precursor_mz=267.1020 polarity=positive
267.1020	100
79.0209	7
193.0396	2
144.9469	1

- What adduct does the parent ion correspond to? [M+H]+
- What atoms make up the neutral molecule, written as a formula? C17H14O3
- Instrument: Orbitrap ID-X
- Collision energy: NCE 20
